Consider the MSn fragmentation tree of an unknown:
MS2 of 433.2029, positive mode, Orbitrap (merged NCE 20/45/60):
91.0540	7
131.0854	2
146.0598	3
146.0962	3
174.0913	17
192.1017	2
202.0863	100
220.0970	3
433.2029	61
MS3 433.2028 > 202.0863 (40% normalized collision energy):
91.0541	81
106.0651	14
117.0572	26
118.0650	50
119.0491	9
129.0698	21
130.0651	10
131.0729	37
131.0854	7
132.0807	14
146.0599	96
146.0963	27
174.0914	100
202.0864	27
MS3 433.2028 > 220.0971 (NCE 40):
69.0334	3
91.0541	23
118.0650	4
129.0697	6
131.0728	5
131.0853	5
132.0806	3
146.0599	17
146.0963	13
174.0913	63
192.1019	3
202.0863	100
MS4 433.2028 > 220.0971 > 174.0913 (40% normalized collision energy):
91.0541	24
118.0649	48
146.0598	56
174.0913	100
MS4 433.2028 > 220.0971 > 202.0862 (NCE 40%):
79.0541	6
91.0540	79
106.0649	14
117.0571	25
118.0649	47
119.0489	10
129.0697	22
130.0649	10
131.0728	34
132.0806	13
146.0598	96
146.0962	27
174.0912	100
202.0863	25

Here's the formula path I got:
C25H26FN4O2+ -(C13H14FN3)-> C12H12NO2+
adduct: [M+H]+
formula: C25H25FN4O2
smiles: Cc1ccc(C(=O)N2CCCn3nc(-c4ccc(F)cc4)cc3C2)cc1N1CCCC1=O
